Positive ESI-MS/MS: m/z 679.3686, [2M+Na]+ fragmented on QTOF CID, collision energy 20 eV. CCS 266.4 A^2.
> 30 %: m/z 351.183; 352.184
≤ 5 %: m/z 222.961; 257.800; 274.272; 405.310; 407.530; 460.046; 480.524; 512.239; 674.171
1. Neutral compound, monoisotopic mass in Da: 328.1899
2. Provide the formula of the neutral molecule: C18H24N4O2
